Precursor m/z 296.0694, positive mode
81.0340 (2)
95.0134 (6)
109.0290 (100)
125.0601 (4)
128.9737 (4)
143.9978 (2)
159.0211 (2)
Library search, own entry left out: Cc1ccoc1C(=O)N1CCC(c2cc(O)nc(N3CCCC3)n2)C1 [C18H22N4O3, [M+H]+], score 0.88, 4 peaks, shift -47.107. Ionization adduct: [M+H]+. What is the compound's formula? C14H14ClNO4. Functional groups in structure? amide, methoxy, benzene ring, furan, aryl chloride. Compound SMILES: COc1cc(Cl)c(NC(=O)c2ccoc2C)cc1OC. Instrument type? Bruker timsTOF Pro 2. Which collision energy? 60 eV. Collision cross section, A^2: 164.9.
